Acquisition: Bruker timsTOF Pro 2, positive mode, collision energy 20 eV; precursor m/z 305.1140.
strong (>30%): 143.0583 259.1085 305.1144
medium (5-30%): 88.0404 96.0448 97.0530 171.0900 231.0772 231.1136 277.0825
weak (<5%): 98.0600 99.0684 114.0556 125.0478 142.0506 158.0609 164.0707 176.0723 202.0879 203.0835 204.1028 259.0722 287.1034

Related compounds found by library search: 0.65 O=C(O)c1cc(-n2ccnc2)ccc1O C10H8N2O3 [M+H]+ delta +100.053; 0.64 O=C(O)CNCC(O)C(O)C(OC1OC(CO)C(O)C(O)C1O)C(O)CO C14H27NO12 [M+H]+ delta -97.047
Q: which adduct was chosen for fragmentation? [M+H]+
Candidate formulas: C11H23F2O3PS (-2.1 ppm), C15H16N2O5 (+2.6 ppm), C10H17ClN6O3 (+5.5 ppm), C11H22ClFO6 (-7.1 ppm); 49 CHNOPSFCl formulas within 10 ppm
Chemical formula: C15H16N2O5
Precursor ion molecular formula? C15H17N2O5+
For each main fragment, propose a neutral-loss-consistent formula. 277.0825 C13H13N2O5+; 259.1085 C14H15N2O3+; 231.1136 C13H15N2O2+; 231.0772 C12H11N2O3+; 88.0404 C3H6NO2+
Observed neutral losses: C2H4 (ethylene) to 277.0825, CH2O2 (formic acid (or H2O + CO)) to 259.1085
Which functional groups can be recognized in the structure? carboxylic acid; lactam; nitrile; benzene ring
Write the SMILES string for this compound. CCOc1cc(C#N)ccc1OC1CCN(CC(=O)O)C1=O
